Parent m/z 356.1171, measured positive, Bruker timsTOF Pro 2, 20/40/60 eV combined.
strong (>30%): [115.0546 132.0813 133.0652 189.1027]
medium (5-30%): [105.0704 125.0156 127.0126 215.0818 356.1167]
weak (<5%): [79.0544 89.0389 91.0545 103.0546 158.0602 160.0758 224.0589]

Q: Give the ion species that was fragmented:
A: [M+H-H2O]+
Q: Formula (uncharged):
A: C19H20ClN3O3
Q: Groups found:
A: amide, alcohol, urea, benzene ring, aryl chloride
Q: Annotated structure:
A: N(CC(=O)NC1c2ccccc2CC1O)C(=O)NCc1ccc(Cl)cc1
